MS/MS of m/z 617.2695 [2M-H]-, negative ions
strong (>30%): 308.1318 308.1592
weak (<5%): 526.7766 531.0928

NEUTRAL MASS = 309.1376
FORMULA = C16H20FNO4
INSTRUMENT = Bruker timsTOF Pro 2
COLLISION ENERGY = 20 eV
CCS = 241.2
